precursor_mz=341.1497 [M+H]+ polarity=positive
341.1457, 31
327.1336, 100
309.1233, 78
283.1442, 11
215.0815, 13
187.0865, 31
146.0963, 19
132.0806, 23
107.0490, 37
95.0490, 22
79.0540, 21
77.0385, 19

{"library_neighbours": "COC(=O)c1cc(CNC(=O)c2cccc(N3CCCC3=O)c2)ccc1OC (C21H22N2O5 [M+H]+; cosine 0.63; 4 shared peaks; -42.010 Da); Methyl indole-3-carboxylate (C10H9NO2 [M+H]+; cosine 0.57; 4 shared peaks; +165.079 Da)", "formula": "C19H20N2O4", "diagnostic_ions": "77.0385 = phenyl", "smiles": "COC(=O)N1CCc2ccc(NC(=O)COc3ccccc3)cc2C1", "instrument": "Orbitrap ID-X, MSn scans merged into one pseudo-MS2", "collision_energy": "NCE 15/20/30/40/60 merged"}
